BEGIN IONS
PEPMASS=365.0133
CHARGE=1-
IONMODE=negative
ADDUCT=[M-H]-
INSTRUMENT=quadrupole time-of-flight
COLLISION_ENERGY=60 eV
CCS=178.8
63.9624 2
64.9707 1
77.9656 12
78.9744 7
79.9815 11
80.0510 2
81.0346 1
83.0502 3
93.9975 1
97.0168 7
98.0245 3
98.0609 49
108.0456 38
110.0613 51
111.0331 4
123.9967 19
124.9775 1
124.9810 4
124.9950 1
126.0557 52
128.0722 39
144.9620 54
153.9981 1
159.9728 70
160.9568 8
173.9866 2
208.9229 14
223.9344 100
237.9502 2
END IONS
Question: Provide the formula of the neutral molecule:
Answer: C13H16Cl2N2O4S
Question: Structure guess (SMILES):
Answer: NC(=O)C1(CNS(=O)(=O)c2ccc(Cl)c(Cl)c2)CCOCC1
